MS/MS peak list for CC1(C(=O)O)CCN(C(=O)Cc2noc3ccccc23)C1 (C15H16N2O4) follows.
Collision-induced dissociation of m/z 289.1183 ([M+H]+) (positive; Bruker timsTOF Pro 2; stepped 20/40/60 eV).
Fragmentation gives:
77.040 | 17
82.066 | 3
84.082 | 66
102.035 | 8
104.050 | 11
105.035 | 5
112.076 | 9
130.041 | 2
130.087 | 16
132.046 | 42
243.114 | 100
289.119 | 89
Collision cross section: 165.5
